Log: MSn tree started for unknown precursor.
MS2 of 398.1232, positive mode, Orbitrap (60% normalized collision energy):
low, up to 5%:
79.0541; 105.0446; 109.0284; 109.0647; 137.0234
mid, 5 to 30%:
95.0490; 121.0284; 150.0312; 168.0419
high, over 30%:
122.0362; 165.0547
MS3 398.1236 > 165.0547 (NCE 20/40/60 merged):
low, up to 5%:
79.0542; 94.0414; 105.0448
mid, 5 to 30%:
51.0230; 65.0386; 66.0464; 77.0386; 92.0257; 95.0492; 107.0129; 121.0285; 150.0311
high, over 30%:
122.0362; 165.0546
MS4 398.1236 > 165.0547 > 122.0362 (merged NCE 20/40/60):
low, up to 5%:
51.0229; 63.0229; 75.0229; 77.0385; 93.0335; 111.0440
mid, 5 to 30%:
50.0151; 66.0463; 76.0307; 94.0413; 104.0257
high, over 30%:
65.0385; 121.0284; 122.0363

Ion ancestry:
C21H20NO7+ -(C12H11NO4)-> C9H9O3+ -(C2H3O)-> C7H6O2+
ADDUCT	[M+H]+
FORMULA	C21H19NO7
SMILES	c12cc(-c3cc(COC(=O)c4cccc(OC)c4OC)no3)ccc1OCCO2
